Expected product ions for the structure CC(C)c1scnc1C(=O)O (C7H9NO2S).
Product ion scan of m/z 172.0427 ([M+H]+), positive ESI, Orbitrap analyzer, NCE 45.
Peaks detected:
44.9792	2
55.0540	4
58.9947	6
65.0383	20
82.0648	8
86.0055	8
97.0103	3
98.0056	5
99.0260	42
109.0103	4
116.0161	2
126.0369	100
136.0213	2
154.0318	4
172.0425	5
